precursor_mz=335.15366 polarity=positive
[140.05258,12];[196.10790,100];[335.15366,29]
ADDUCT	[M+H]+
FORMULA	C16H22N4O2S
FRAGMENTS	196.10790 C9H14N3O2+, 140.05258 C7H10NS+
GROUPS	methoxy, urea, thiophene, pyrazole
SMILES	s1ccc2c1CCN(C(=O)Nc1c(C)nn(CCOC)c1C)C2
INSTRUMENT	Orbitrap ID-X
COLLISION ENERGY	20% (normalized)
